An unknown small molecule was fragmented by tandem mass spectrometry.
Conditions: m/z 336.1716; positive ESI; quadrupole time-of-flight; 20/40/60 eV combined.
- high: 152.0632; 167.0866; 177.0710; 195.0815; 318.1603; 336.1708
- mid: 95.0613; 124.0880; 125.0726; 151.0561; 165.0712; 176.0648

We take [M+H]+, so the intact neutral weighs 336.1716 - 1.0073 = 335.1643 Da.
Note: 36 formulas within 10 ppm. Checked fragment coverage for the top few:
C20H21N3O2 +2.8 ppm, 100%
C10H19F2N9O2 +4.0 ppm, 100%
C13H18FN9O +7.4 ppm, 100%
Coverage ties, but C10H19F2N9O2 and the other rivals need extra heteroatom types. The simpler C20H21N3O2 is right (+2.8 ppm; RDBE 12).
Breaking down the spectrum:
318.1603 C20H20N3O+, loss of water (H2O)
195.0815 C14H11O+, loss of C6H11N3O
177.0710 C14H9+, loss of C6H13N3O2
176.0648 C14H8+, loss of C6H14N3O2
167.0866 C13H11+, loss of C7H11N3O2
165.0712 C13H9+, loss of C7H13N3O2
152.0632 C12H8+, loss of C8H14N3O2
Cleavage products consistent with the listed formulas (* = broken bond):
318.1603 *CC(NC(=O)C1CC1c1ccc2ccccc2c1)c1ccnn1C
195.0815 *C(=O)C1CC1c1ccc2ccccc2c1
167.0866 *C1CC1c1ccc2ccccc2c1
165.0712 *C1CC1c1ccc2ccccc2c1
Correct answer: Cn1nccc1C(CO)NC(=O)C1CC1c1ccc2ccccc2c1 with formula C20H21N3O2
